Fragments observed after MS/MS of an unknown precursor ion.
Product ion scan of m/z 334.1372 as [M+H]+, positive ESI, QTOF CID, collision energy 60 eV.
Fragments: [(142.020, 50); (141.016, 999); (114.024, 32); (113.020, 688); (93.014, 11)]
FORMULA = C17H17F2N3O2
SMILES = O=C(c1ccc(F)cc1F)N1CCC(c2nc(C3CC3)no2)CC1
